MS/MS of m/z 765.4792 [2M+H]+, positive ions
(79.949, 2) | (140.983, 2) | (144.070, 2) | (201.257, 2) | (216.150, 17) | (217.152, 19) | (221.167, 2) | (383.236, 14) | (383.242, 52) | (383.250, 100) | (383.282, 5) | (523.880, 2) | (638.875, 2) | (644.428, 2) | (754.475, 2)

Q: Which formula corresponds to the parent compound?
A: C22H30N4O2
Q: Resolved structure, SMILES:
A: CC(=O)NC1(C(=O)N2CCCC(Cn3cnc4ccccc43)C2)CCCCC1
Q: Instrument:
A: Bruker timsTOF Pro 2
Q: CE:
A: 20/40/60 eV combined
Q: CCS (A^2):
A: 278.3
